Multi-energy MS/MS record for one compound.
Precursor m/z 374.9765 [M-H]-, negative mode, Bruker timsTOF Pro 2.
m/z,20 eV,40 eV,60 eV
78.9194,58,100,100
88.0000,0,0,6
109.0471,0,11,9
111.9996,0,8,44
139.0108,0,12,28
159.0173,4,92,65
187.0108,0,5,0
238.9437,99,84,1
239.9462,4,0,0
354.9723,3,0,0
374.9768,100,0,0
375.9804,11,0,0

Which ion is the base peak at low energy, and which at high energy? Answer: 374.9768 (C14H8BrF4N2O-) and 78.9194 (Br-), respectively.
Product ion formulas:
238.9437 C6H3BrF3N2-; 159.0173 C6H2F3N2-; 139.0108 C6HF2N2-; 78.9194 Br-
Molecular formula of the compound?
C14H9BrF4N2O
Report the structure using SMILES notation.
C(F)(F)(F)c1cnc(NC(=O)Cc2ccccc2F)c(Br)c1
